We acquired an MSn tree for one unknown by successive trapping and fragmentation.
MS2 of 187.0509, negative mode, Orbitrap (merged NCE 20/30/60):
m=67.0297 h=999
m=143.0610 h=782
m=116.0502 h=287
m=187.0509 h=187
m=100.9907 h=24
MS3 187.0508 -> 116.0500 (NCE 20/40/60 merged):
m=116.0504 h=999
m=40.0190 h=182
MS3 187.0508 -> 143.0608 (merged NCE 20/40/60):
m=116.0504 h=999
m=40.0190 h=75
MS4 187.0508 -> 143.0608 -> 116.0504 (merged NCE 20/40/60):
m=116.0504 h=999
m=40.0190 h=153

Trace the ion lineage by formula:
C10H7N2O2- -(CO2)-> C9H7N2- -(CHN)-> C8H6N-
1. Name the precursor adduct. [M-H]-
2. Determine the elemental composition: C10H8N2O2
3. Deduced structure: O=C(O)c1cccc(-n2cccn2)c1
4. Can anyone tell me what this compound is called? 3-(1H-pyrazol-1-yl)benzoic acid
